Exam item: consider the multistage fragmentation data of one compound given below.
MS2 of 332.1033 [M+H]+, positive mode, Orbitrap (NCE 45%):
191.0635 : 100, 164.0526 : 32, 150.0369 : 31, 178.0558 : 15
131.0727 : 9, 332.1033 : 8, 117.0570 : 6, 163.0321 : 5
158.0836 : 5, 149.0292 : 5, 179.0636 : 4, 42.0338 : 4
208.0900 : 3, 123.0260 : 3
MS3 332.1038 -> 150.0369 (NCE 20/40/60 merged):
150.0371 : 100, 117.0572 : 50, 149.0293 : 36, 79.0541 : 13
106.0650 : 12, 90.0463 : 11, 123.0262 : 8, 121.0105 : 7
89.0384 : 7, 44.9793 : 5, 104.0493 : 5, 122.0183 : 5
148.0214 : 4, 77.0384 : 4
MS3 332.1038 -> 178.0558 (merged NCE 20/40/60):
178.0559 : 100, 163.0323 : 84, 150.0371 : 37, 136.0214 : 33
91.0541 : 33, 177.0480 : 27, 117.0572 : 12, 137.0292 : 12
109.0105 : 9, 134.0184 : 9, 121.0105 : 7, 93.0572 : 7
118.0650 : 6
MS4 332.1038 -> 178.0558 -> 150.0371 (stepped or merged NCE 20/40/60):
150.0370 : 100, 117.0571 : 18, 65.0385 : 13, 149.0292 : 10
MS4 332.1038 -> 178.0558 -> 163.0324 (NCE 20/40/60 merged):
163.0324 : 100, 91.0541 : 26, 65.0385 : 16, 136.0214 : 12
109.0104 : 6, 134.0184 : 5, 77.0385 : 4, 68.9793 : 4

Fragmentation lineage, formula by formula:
C14H17F3N3OS+ -(C6H9F3N2O)-> C8H8NS+
C14H17F3N3OS+ -(C5H7F3NO)-> C9H10N2S+ -(CH2N)-> C8H8NS+
C14H17F3N3OS+ -(C5H7F3NO)-> C9H10N2S+ -(CH3)-> C8H7N2S+
formula	C14H16F3N3OS
smiles	Cn1cc(-c2ccc(CCNC(=O)CCC(F)(F)F)s2)cn1
name	4,4,4-trifluoro-N-{2-[5-(1-methyl-1H-pyrazol-4-yl)thiophen-2-yl]ethyl}butanamide
